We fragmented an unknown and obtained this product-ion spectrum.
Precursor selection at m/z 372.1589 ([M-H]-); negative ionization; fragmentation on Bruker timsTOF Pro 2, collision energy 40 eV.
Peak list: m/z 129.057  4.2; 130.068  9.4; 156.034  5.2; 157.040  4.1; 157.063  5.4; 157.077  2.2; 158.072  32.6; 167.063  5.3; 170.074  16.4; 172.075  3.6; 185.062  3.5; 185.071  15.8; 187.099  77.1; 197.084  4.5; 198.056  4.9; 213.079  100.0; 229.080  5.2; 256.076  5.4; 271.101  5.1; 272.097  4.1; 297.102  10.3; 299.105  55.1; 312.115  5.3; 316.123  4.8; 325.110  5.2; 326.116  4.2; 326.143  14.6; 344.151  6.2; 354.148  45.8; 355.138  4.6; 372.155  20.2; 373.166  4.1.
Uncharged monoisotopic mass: 373.1651
Precursor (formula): C20H18N7O-
Key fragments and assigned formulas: 354.148 C20H16N7-; 326.116 C18H12N7-; 271.101 C17H11N4-; 213.079 C11H9N4O-; 197.084 C11H9N4-; 187.099 C10H11N4-; 170.074 C10H8N3-; 158.072 C9H8N3-
The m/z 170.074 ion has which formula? C10H8N3-
Identify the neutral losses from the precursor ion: H2O (water) to 354.148
So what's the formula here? C20H19N7O
Compute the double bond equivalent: 15
Substructures: amide; benzene ring
2D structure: c1cc(C(=O)Nc2ccccc2-c2nc(CC)n[nH]2)ccc1-c1nnc(C)[nH]1
